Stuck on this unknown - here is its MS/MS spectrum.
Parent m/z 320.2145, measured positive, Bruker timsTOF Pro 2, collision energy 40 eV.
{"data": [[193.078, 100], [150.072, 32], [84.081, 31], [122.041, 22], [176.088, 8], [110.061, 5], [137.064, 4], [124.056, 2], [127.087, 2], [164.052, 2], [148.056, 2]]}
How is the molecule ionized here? [M+H]+
Neutral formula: C18H26FN3O
In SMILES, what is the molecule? CCC1(CNC(=O)N2CCC(Nc3ccccc3F)CC2)CC1
